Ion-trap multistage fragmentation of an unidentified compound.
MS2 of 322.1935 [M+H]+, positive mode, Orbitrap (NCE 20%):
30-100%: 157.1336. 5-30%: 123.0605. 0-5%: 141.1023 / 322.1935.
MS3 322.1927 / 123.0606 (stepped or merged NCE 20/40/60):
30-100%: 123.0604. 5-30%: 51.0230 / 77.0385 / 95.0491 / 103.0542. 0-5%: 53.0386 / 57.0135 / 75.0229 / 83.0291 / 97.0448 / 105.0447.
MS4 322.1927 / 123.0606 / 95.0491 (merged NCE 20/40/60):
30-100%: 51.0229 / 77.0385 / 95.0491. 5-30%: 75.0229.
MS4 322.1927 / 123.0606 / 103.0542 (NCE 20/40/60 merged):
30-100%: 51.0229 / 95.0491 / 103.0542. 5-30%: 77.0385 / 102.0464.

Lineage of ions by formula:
C17H25FN3O2+, minus C9H17N3O2 gives C8H8F+, minus FH gives C8H7+
FORMULA	C17H24FN3O2
SMILES	CC(=O)N1CCC(CN(C)C(=O)NCc2ccc(F)c(C)c2)C1
